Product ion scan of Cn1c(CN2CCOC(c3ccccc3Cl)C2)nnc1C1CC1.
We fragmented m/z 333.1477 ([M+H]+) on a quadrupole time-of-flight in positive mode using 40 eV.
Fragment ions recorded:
strong (above 30% of base peak): 180.058 210.069
medium (5-30%): 124.088 125.016 130.066 139.032 144.081 145.089 151.032
weak (below 5%): 103.055 136.087
Collision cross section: 179.7
